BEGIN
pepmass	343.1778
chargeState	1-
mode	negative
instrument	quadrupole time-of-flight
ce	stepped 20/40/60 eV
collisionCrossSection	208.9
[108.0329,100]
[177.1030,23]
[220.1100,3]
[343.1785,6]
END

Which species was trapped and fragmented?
[M-H]-
Formulas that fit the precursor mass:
C18H24N4O3 (+0.7 ppm), C15H28ClF3N2O (+2.5 ppm), C11H29FN6OS2 (+6.5 ppm), C13H30F2N4S2 (-8.5 ppm), C13H22F2N8O (-9.8 ppm); 44 CHNOPSFCl formulas within 10 ppm
Which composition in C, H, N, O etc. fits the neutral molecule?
C18H24N4O3
Interpreted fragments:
177.1030 C10H13N2O-; 108.0329 C5H4N2O-
Groups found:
lactam, urea, pyridine
2D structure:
O=C(Nc1ccc(OC2CCCC2)nc1)NC1CC(=O)N(C2CC2)C1
